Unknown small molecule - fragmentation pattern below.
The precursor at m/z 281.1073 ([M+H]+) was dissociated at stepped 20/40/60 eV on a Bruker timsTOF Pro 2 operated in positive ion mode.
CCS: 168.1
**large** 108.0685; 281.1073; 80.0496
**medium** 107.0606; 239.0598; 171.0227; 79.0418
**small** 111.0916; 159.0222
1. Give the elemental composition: C12H16N4O2S
2. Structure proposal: CC(C)n1cc(S(=O)(=O)Nc2cnccc2C)cn1
